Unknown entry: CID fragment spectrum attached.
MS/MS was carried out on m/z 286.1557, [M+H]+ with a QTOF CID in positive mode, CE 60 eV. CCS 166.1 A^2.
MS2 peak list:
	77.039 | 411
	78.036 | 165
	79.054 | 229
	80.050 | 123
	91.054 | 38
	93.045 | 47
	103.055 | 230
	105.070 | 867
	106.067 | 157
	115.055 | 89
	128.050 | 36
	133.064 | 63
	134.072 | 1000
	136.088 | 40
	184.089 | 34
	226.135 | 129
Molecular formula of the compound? C16H19N3O2
Proposed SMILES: COC(=O)C1CCn2c(Cc3ccccc3C)nnc2C1
